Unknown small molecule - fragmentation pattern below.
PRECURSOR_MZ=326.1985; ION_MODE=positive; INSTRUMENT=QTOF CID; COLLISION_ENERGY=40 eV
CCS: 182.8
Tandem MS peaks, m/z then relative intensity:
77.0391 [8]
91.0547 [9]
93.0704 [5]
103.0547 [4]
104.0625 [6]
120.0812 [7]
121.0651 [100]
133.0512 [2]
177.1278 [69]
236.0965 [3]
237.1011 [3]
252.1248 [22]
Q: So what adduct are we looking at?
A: [M+H]+
Q: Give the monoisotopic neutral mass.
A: 325.1903
Q: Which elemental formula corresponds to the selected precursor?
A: C18H24N5O+
Q: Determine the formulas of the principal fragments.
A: 252.1248 C14H14N5+; 177.1278 C12H17O+; 121.0651 C8H9O+
Q: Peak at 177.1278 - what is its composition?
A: C12H17O+
Q: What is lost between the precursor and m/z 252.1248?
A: C4H10O
Q: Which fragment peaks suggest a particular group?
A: 91.0547 = benzyl/tropylium; 77.0391 = phenyl
Q: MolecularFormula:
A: C18H23N5O
Q: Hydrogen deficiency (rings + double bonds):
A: 10
Q: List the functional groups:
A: benzene ring, pyrazole, pyrimidine
Q: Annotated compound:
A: N-({3-[(tert-butoxy)methyl]phenyl}methyl)-1-methyl-1H-pyrazolo[3,4-d]pyrimidin-4-amine
Q: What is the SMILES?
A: Cn1ncc2c(NCc3cccc(COC(C)(C)C)c3)ncnc21
